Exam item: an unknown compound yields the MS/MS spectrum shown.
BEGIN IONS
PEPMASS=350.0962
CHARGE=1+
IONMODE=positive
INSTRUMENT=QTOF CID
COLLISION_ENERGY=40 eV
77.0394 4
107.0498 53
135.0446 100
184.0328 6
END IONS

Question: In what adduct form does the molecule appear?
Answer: [M+H]+
Question: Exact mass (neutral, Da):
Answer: 349.0881
Question: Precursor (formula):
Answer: C18H18ClFNO3+
Question: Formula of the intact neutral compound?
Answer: C18H17ClFNO3
Question: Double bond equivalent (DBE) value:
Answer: 10
Question: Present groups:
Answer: carboxylic acid; tertiary amine; benzene ring; morpholine; aryl fluoride; aryl chloride
Question: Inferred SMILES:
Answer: O1CCN(Cc2ccc(C(=O)O)cc2)CC1c1ccc(F)c(Cl)c1
